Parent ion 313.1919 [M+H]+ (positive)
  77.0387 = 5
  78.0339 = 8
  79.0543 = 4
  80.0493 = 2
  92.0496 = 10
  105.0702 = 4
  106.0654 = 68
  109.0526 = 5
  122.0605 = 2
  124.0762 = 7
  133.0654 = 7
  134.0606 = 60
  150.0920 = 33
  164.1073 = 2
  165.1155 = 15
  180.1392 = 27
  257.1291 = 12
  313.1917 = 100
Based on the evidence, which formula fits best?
C19H24N2O2
Write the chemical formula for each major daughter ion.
180.1392 C11H18NO+, 165.1155 C10H15NO+, 150.0920 C9H12NO+, 134.0606 C8H8NO+, 106.0654 C7H8N+
Structurally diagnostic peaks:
77.0387 = phenyl
Can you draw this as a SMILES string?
COc1ccc(C(C)(C)C)cc1NC(=O)CCc1cccnc1
Which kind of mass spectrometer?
Bruker timsTOF Pro 2
Energy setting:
20/40/60 eV combined
CCS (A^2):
188.7
